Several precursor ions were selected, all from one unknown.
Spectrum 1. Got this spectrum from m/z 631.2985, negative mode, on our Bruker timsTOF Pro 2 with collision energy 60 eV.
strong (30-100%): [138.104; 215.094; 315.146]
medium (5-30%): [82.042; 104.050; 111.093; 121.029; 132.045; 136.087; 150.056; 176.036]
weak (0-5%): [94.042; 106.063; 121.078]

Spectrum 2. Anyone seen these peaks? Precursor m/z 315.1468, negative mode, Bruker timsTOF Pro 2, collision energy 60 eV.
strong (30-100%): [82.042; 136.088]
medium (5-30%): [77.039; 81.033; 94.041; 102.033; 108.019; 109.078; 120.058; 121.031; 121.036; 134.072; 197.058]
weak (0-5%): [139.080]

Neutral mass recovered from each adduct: 316.1529 from 631.2985 as [2M-H]-; 316.1541 from 315.1468 as [M-H]-.
{"formula": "C16H20N4O3", "fragments": "from the [2M-H]- precursor, 315.146 C16H19N4O3-; 215.094 C11H11N4O-; 176.036 C9H6NO3-; 138.104 C7H12N3-; 82.042 C3H4N3-", "smiles": "CC(C)Cn1cc(NC(=O)NCc2ccc(C(=O)O)cc2)cn1"}
